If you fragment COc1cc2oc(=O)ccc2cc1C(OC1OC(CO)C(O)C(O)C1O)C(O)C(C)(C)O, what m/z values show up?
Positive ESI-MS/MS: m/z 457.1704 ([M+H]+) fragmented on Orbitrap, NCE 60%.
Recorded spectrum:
strong (>30%): 219.066
medium (5-30%): 59.049 131.049 159.044 163.076 187.039 189.055 191.070
